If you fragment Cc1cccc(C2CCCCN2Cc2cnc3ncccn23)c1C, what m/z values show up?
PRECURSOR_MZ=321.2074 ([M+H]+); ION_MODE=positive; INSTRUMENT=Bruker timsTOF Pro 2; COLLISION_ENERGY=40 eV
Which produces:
#mass	relative abundance (%)	ion
321.2048	4	C20H25N4+
202.1593	73	C14H20N+
188.1439	34	C13H18N+
185.1328	5	C14H17+
160.0742	3	C8H8N4+
159.1180	5	C12H15+
157.1013	9	C12H13+
145.1013	22	C11H13+
134.0710	43	C7H8N3+
133.0637	17	C7H7N3+
132.0551	7	C7H6N3+
120.0557	33	C6H6N3+
119.0858	100	C9H11+
96.0798	3	C6H10N+
91.0544	3	C7H7+
82.0654	6	C5H8N+
